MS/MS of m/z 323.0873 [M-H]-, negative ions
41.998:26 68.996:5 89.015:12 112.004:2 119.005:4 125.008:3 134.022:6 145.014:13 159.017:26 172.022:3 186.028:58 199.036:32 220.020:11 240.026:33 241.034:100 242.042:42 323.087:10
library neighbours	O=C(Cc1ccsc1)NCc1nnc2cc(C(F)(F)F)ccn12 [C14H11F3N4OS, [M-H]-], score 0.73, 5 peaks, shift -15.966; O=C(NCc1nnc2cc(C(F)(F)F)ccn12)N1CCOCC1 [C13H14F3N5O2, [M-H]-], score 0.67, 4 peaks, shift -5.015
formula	C13H11F3N6O
fragments	242.042 C9H5F3N4O-, 241.034 C9H4F3N4O-, 186.028 C7H3F3N3-
smiles	C(NC(=O)Cn1ccnc1)c1nnc2cc(C(F)(F)F)ccn12
instrument	Orbitrap ID-X, MSn scans merged into one pseudo-MS2
collision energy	NCE 20/30/40/60 merged
